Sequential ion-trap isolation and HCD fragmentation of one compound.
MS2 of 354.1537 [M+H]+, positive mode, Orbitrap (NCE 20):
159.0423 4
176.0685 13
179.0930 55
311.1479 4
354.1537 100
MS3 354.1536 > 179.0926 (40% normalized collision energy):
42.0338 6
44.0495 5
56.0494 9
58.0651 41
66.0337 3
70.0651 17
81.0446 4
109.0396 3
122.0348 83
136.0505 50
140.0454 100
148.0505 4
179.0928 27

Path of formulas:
C16H19F3N5O+ -(C8H8F3N)-> C8H11N4O+
Question: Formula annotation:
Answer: C16H18F3N5O
Question: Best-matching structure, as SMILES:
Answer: CN1CCn2nc(NC(=O)NCc3ccccc3C(F)(F)F)cc2C1
